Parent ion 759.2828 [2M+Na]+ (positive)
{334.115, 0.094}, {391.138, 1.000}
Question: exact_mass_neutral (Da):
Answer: 368.1460
Question: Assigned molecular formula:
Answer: C17H19F3N4O2
Question: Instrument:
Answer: Bruker timsTOF Pro 2
Question: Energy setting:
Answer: 20/40/60 eV combined
Question: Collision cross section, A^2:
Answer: 258.1
